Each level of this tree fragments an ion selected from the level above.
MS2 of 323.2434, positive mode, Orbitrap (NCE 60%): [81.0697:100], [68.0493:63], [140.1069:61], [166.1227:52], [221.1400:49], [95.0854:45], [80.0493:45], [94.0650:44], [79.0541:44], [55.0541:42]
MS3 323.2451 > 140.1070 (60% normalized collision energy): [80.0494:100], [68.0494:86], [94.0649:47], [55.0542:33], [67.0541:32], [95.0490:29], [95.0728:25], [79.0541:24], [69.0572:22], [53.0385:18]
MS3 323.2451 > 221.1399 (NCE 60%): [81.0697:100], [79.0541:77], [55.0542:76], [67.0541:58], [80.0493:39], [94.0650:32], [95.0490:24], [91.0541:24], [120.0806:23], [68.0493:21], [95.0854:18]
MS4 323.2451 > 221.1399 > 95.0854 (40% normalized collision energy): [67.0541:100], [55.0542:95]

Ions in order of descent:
C17H31N4O2+ -(C9H17N3O)-> C8H14NO+
C17H31N4O2+ -(C6H14O)-> C11H17N4O+ -(C4H6N4O)-> C7H11+
{"adduct": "[M+H]+", "formula": "C17H30N4O2", "smiles": "CCOCc1nnc(N2CCC(C3CCOC3)C2)n1CC(C)C"}
